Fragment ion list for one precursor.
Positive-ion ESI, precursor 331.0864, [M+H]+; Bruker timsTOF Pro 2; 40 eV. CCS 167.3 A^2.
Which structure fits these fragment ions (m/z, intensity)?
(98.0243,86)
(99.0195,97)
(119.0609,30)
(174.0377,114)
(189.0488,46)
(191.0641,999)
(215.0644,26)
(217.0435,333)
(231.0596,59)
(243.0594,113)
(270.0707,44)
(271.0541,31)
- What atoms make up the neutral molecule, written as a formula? C15H14N4O3S
- Tentative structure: C1(=O)NC(=O)C(CC(=O)Nc2cccc(-c3nc(C)cs3)c2)N1
